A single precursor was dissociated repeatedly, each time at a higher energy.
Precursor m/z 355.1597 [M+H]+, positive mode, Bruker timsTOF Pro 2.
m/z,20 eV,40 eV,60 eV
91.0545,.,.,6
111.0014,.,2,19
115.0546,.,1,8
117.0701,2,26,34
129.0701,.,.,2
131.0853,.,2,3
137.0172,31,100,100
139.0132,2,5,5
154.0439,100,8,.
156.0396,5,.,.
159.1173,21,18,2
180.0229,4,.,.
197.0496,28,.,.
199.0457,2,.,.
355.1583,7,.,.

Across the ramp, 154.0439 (C6H8N3S+) is the base peak at the low end and 137.0172 (C6H5N2S+) at the high end.
Question: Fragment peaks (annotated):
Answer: 197.0496 C7H9N4OS+; 159.1173 C12H15+; 154.0439 C6H8N3S+; 137.0172 C6H5N2S+; 117.0701 C9H9+
Question: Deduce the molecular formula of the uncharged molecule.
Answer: C19H22N4OS
Question: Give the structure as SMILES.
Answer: CC1(C)CCC(NC(=O)NCc2cn3ccsc3n2)c2ccccc21
